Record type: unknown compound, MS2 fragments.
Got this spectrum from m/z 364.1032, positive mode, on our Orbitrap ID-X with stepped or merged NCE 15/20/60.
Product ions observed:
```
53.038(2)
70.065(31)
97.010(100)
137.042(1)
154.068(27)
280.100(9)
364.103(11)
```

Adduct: [M+H]+
Formula: C18H21NO3S2
Rdbe: 9
Smiles: CS(=O)(=O)c1ccc(CCC(=O)N(Cc2ccsc2)C2CC2)cc1
